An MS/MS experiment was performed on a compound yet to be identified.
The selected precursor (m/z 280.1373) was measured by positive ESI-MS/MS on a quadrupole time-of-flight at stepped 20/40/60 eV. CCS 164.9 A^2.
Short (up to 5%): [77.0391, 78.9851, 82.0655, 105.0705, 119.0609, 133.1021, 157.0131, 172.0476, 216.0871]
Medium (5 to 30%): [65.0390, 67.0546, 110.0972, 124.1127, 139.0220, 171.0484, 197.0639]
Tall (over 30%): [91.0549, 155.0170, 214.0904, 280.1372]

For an [M+H]+ ion, the uncharged species has mass 280.1373 - 1.0073 = 279.1300 Da.
Filtering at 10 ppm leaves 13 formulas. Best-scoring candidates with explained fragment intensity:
C13H15F2N5 +1.7 ppm, 94%
C15H21NO2S +2.6 ppm, 97%
C8H18FN7OS +8.1 ppm, 77%
Evidence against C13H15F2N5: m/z 78.9851 is matched only by CH3O2S+ from C15H21NO2S.
Looks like C15H21NO2S is the answer: fragments fit, +2.6 ppm, RDBE 6.
Main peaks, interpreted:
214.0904 C10H16NO2S+, loss of C5H6
197.0639 C10H13O2S+, loss of C5H9N
171.0484 C8H11O2S+, loss of C7H11N
155.0170 C7H7O2S+, loss of C8H15N
139.0220 C7H7OS+, loss of C8H15NO
110.0972 C7H12N+, loss of C8H10O2S
91.0549 C7H7+, loss of C8H15NO2S
67.0546 C5H7+, loss of C10H15NO2S
65.0390 C5H5+, loss of C10H17NO2S
Fragments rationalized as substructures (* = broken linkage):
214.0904 *NC(C)CS(=O)(=O)c1ccc(C)cc1
197.0639 *C(C)CS(=O)(=O)c1ccc(C)cc1
171.0484 *CS(=O)(=O)c1ccc(C)cc1
155.0170 *S(=O)(=O)c1ccc(C)cc1
These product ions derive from Cc1ccc(S(=O)(=O)CC(C)NC2CC=CC2)cc1, molecular formula C15H21NO2S.
